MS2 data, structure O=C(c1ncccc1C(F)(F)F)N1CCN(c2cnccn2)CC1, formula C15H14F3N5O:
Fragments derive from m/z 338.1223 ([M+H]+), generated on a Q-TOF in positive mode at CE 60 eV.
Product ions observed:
<pre>
146.0217 : 100 (C6H3F3N+)
126.0154 : 17 (C6H2F2N+)
153.0264 : 9 (C7H3F2N2+)
173.0326 : 7 (C7H4F3N2+)
122.0715 : 3 (C6H8N3+)
79.0296 : 3 (C4H3N2+)
</pre>
Ion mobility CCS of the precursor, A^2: 166.2
